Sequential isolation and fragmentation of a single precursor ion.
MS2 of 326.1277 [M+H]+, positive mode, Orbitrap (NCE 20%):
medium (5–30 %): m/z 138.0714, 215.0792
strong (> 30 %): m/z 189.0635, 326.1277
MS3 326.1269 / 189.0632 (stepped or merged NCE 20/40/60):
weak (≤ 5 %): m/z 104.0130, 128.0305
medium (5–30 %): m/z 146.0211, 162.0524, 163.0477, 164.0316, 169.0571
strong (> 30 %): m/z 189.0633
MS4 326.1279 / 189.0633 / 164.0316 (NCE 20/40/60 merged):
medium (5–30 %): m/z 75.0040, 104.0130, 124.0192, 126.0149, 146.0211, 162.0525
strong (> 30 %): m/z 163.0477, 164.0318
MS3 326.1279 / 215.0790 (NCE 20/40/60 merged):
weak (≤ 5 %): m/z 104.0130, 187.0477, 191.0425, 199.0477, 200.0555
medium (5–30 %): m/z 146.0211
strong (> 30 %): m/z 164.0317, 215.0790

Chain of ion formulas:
C16H16F4N3+, minus C8H8FN gives C8H8F3N2+
C16H16F4N3+, minus C6H6FN gives C10H10F3N2+
Question: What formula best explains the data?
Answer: C16H15F4N3
Question: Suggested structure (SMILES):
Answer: Fc1ccccc1N1CCN(c2cc(C(F)(F)F)ccn2)CC1
